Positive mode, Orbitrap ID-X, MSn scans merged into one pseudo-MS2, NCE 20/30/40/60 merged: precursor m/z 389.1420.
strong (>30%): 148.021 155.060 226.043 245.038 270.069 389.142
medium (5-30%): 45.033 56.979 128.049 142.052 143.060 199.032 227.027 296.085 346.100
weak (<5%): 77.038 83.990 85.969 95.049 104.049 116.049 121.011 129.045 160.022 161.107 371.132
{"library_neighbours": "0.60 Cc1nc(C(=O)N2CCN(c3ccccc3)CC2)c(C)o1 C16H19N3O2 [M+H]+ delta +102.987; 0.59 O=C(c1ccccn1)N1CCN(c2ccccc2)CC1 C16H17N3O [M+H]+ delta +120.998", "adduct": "[M+H]+", "formula": "C22H20N4OS", "groups": "amide; aniline nitrogen; benzene ring; indole; piperazine; thiazole", "smiles": "c1ccccc1N1CCN(C(=O)c2csc(-c3cc4ccccc4[nH]3)n2)CC1"}
